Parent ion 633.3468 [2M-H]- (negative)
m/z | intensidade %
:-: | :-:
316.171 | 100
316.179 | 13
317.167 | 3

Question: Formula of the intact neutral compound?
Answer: C14H27N3O3S
Question: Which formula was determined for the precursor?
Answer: C28H53N6O6S2-
Question: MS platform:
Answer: Bruker timsTOF Pro 2
Question: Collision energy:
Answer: 20 eV
Question: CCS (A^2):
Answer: 254.3
